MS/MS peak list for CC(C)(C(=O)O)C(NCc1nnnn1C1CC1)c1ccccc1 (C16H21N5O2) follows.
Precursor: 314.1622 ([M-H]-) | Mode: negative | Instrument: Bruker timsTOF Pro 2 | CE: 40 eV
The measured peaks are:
81.0460 1000
87.0457 826
98.0479 730
158.0956 98
160.1122 76
134.0608 67
Collision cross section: 175.3
